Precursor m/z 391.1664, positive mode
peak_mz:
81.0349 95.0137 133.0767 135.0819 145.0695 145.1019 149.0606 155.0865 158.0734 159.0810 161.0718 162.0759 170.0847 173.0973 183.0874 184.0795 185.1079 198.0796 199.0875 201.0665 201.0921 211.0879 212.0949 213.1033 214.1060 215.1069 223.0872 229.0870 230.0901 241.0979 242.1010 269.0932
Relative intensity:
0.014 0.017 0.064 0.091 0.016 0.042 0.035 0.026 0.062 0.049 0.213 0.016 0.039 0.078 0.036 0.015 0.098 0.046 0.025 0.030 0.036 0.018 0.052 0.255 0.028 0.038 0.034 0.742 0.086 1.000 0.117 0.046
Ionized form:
[M+H]+
Possible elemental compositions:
C13H20F6N6O (-3.0 ppm), C23H22N2O4 (+3.0 ppm), C21H19FN6O (-3.4 ppm), C13H21ClF2N10 (-4.1 ppm), C14H28ClFN2O7 (+5.7 ppm); 122 CHNOPSFCl formulas within 10 ppm
Formula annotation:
C23H22N2O4
Top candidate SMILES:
Cc1ccc(OCc2ccc(C(=O)N3CC(=O)N(C)c4ccccc43)o2)c(C)c1
What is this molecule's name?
4-{5-[(2,4-dimethylphenoxy)methyl]furan-2-carbonyl}-1-methyl-1,2,3,4-tetrahydroquinoxalin-2-one
Which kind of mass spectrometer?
Bruker timsTOF Pro 2
Which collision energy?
40 eV
CCS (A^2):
195.0
